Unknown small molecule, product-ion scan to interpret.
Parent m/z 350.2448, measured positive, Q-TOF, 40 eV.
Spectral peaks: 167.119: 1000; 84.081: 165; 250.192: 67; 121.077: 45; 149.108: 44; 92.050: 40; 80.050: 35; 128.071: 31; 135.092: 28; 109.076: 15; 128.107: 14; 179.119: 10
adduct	[M+H]+
neutral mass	349.2365
precursor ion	C19H32N3O3+
fragments	250.192 C14H24N3O+; 167.119 C9H15N2O+; 149.108 C9H13N2+; 128.071 C6H10NO2+; 121.077 C7H9N2+; 92.050 C6H6N+; 84.081 C5H10N+; 80.050 C5H6N+
formula	C19H31N3O3
rdbe	6
smiles	CC(C)(C)OC(=O)N1CCC(N(CCCO)Cc2ccccn2)CC1
